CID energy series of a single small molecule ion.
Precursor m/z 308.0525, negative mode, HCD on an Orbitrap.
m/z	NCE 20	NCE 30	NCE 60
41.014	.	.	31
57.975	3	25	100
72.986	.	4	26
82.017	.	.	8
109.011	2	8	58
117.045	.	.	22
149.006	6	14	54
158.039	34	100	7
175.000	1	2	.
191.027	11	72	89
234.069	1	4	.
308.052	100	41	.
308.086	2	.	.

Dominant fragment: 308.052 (C13H14N3O2S2-) at low energy, 57.975 (CNS-) at high energy.
- What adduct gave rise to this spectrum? [M-H]-
- What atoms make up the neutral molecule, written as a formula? C13H15N3O2S2
- Deduced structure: CCOCc1nnc(NC(=O)CSc2ccccc2)s1
